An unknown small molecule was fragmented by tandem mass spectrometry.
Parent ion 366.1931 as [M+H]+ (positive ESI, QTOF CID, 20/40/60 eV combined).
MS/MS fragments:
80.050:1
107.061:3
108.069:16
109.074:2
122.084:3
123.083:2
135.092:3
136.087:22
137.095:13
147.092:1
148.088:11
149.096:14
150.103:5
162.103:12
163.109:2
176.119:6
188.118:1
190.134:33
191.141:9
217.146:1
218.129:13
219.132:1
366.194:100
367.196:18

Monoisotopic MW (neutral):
365.1852
How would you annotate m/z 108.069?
C6H8N2+
Neutral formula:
C20H23N5O2
Functional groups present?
methoxy; aniline nitrogen; benzene ring; piperidine; pyrimidine
Output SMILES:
COc1ccccc1-c1noc(C2CCN(c3cc(C)nc(C)n3)CC2)n1
